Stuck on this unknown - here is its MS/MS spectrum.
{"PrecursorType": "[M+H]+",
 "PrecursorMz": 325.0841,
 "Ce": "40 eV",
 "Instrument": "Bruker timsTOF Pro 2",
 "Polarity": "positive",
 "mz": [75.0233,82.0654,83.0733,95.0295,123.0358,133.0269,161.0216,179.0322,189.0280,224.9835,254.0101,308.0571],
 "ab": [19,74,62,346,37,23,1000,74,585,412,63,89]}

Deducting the [M+H]+ adduct from the precursor gives 325.0841 - 1.0073 = 324.0768 Da.
Of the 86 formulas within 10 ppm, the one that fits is C12H15F3N2O3S (+3.9 ppm, RDBE 5).
Fragment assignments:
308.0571 C12H13F3NO3S+, loss of ammonia (H3N)
254.0101 C8H7F3NO3S+, loss of C4H9N
224.9835 C7H4F3O3S+, loss of C5H12N2
161.0216 C7H4F3O+, loss of C5H12N2O2S
82.0654 C5H8N+, loss of C7H8F3NO3S
Spectrum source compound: C(N)C1CCN(S(=O)(=O)c2cccc(OC(F)(F)F)c2)C1, C12H15F3N2O3S.
